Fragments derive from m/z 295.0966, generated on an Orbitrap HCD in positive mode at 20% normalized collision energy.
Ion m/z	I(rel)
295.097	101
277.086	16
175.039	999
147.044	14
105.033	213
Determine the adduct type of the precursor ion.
[M+H]+
Possible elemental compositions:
C18H14O4 (+0.4 ppm), C8H12F2N6O4 (+1.7 ppm), C6H14F4N6OS (+2.5 ppm), C19H10N4 (-4.2 ppm); 22 CHNOPSFCl formulas within 5 ppm
Top-ranked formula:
C18H14O4
Formula, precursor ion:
C18H15O4+
For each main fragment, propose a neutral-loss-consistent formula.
175.039 C10H7O3+; 105.033 C7H5O+
Precursor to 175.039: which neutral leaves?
C8H8O
Compound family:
Phenylpropanoids and polyketides > Linear 1,3-diarylpropanoids
Molecule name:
Pongamol
Structure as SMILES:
COc1c(C(=O)CC(=O)c2ccccc2)ccc2occc12
Family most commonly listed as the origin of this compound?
Fabaceae
